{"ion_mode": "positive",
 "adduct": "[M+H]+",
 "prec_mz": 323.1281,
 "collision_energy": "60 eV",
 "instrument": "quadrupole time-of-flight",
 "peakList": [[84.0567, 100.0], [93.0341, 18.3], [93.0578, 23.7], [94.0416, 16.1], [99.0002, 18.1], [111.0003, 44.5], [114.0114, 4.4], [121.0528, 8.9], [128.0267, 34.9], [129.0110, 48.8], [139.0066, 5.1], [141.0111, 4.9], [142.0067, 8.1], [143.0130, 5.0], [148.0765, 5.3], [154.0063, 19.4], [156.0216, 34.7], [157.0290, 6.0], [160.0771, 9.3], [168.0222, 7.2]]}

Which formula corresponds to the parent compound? C15H19ClN4O2. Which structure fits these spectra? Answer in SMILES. Cn1cnnc1CNc1cc(Cl)ccc1OCC1CCCO1.
